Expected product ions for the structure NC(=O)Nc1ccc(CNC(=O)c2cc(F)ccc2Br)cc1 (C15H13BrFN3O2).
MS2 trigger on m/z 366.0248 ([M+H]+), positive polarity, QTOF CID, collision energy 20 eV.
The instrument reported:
106.0655(39)
137.0717(15)
149.0715(100)
